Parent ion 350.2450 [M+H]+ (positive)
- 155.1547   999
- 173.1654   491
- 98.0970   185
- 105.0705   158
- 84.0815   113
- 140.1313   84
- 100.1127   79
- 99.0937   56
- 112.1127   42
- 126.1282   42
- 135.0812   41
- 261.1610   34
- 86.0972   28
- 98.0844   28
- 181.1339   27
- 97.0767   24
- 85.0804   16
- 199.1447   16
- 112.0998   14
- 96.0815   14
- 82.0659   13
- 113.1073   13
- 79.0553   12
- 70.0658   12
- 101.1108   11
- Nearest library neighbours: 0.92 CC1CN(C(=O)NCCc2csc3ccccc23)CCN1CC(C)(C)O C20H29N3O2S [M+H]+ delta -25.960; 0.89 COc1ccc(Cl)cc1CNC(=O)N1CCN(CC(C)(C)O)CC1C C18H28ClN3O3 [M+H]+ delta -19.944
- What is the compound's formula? C19H31N3O3
- Candidate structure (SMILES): COCc1cccc(CNC(=O)N2CCN(CC(C)(C)O)C(C)C2)c1
- Which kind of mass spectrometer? Bruker timsTOF Pro 2
- CE: 40 eV
- CCS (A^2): 176.8
